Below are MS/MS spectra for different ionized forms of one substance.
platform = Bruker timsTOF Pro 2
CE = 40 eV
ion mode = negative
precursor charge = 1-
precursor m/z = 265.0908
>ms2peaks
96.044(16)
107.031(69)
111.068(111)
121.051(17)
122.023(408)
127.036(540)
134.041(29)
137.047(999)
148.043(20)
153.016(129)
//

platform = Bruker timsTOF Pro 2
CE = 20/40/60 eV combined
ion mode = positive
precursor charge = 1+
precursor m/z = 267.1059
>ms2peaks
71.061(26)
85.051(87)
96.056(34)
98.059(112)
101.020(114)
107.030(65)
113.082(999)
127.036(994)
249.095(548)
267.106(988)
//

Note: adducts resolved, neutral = 266.0981 from 265.0908 as [M-H]-; 266.0986 from 267.1059 as [M+H]+.
1. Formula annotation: C12H12F2N4O
2. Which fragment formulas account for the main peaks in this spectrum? from the [M-H]- precursor, 153.016 C8H3F2O-, 137.047 C5H5N4O-, 127.036 C7H5F2-, 122.023 C4H2N4O-, 111.068 C4H7N4-
3. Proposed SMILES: n1c(CC)n[nH]c1NC(=O)Cc1cccc(F)c1F
